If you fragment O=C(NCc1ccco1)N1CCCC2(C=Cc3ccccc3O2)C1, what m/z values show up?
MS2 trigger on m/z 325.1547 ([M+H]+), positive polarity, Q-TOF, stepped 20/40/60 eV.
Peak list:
> 30 % | 202.124, 228.103
5–30 % | 81.034, 91.055, 109.089, 131.051, 157.068, 172.077, 200.108, 257.129, 325.155
≤ 5 % | 82.066, 108.082, 119.050, 129.071, 144.067, 145.065, 173.093
CCS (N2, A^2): 169.8
